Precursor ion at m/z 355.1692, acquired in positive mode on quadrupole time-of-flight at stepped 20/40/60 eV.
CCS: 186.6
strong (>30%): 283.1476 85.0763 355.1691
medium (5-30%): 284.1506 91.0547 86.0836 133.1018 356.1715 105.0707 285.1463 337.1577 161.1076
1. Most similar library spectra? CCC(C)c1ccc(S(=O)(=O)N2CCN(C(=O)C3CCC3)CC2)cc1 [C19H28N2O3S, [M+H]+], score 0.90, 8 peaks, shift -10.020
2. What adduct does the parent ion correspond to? [M+H]+
3. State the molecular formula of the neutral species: C17H26N2O4S
4. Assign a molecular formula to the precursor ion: C17H27N2O4S+
5. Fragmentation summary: 283.1476 C14H23N2O2S+; 91.0547 C7H7+; 85.0763 C4H9N2+
6. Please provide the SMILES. c1(S(=O)(=O)N2CCN(C(=O)C(C)O)CC2)ccc(C(C)CC)cc1
